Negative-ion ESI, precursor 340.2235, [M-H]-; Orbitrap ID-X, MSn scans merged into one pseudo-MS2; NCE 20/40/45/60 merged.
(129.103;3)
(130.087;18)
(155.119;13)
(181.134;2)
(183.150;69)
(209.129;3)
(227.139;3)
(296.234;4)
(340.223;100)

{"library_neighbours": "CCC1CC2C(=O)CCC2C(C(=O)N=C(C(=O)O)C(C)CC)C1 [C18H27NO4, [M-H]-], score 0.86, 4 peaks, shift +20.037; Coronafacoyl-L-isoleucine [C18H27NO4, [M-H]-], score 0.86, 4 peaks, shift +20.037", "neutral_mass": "341.2315", "candidate_formulas": "C12H32ClN7O2 (+0.5 ppm), C11H32N7O3P (+1.0 ppm), C17H31N3O4 (-2.0 ppm), C17H34ClF2NO (+3.2 ppm), C16H34F2NO2P (+3.7 ppm); 9 CHNOPSFCl formulas within 5 ppm", "formula": "C17H31N3O4", "np_class": "Amino acids and Peptides > Small peptides", "name": "diprotin A", "smiles": "CCC(C)C(N)C(=O)N1CCCC1C(=O)NC(C(=O)O)C(C)CC", "reported_from": "Bacillus cereus"}
